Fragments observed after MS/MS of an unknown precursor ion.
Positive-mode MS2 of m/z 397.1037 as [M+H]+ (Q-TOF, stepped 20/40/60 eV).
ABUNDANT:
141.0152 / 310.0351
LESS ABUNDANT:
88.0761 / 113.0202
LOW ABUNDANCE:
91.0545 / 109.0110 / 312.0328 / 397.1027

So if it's [M+H]+, the molecule itself is 397.1037 - 1.0073 = 396.0964 Da.
Elemental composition C18H18F2N2O4S (+2.2 ppm, RDBE 10), picked from 206 formulas within 10 ppm.
Main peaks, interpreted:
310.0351 C14H10F2NO3S+, loss of morpholine (C4H9NO)
141.0152 C7H3F2O+, loss of C11H16N2O3S
113.0202 C6H3F2+, loss of C12H16N2O4S
88.0761 C4H10NO+, loss of C14H9F2NO3S
Observed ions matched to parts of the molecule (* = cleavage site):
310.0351 *S(=O)(=O)c1ccccc1CNC(=O)c1cc(F)cc(F)c1
141.0152 *C(=O)c1cc(F)cc(F)c1
113.0202 *c1cc(F)cc(F)c1
88.0761 *N1CCOCC1
We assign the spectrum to 3,5-difluoro-N-{[2-(morpholine-4-sulfonyl)phenyl]methyl}benzamide, formula C18H18F2N2O4S, SMILES O=C(NCc1ccccc1S(=O)(=O)N1CCOCC1)c1cc(F)cc(F)c1.
